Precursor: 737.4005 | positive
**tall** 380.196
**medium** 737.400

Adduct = [2M+Na]+
Neutral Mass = 357.2052
Formula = C20H27N3O3
Fragments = 380.196 C20H27N3NaO3+
Instrument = Bruker timsTOF Pro 2
Collision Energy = 20 eV
Ccs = 273.2
